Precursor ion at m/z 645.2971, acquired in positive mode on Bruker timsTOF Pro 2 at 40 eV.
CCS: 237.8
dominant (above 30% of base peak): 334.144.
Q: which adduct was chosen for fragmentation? [2M+Na]+. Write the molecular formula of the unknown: C16H22FNO4. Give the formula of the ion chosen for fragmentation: C32H44F2N2NaO8+. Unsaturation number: 6.
